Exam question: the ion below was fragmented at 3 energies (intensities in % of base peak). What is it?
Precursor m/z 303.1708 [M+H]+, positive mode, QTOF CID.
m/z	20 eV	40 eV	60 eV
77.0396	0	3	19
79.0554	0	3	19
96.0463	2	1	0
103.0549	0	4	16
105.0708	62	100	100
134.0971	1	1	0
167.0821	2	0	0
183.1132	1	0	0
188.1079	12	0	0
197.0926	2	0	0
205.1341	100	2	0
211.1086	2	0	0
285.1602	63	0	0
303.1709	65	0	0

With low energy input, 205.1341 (C12H17N2O+) is the prominent product ion; with high energy input, 105.0708 (C8H9+) is.
Interpreted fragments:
285.1602 C17H21N2O2+; 205.1341 C12H17N2O+; 188.1079 C12H14NO+; 105.0708 C8H9+; 103.0549 C8H7+; 79.0554 C6H7+; 77.0396 C6H5+
MolecularFormula:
C17H22N2O3
In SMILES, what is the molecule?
Cc1ccc(CN2CCC(NC(=O)C3CCOC3)C2=O)cc1
